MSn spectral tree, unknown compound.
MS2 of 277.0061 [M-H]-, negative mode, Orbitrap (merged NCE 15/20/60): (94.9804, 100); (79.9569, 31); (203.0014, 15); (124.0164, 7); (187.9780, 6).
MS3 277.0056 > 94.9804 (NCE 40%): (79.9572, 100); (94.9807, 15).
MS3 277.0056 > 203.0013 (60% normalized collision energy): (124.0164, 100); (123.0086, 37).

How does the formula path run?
C6H13O8S2- -(C5H10O5S)-> CH3O3S-
Q: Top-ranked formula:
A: C6H14O8S2
Q: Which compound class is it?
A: Organic acids and derivatives > Organic sulfonic acids and derivatives > Organosulfonic acids and derivatives
Q: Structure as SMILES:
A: OC(COS(C)(=O)=O)C(O)COS(C)(=O)=O
Q: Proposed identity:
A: Treosulfan
